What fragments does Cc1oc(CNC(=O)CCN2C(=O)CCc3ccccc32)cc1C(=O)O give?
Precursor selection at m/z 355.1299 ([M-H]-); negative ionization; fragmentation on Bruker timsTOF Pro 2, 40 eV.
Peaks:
146.0612 999
309.1361 210
116.0504 149
144.0453 101
237.0812 82
164.0739 71
110.0619 44
